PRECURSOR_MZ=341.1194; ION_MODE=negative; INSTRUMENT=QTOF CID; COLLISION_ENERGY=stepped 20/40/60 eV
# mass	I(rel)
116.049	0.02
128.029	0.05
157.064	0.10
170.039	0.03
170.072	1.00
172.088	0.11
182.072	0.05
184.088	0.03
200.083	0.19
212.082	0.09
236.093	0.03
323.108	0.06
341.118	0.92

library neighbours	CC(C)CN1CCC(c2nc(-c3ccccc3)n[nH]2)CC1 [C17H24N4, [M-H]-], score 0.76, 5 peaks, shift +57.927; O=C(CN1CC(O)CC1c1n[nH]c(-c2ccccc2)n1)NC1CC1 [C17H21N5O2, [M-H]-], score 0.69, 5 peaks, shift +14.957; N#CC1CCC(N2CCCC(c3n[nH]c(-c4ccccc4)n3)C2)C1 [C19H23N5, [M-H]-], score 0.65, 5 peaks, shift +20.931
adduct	[M-H]-
candidate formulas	C16H18N6OS (+1.2 ppm), C21H20F2S (+3.8 ppm), C9H20F5N4O2P (+6.6 ppm); 71 CHNOPSFCl formulas within 10 ppm
formula	C16H18N6OS
fragments	200.083 C11H10N3O-; 172.088 C10H10N3-; 170.072 C10H8N3-
smiles	c1(N2CC(O)CC2c2n[nH]c(-c3ccccc3)n2)nc(CC)ns1
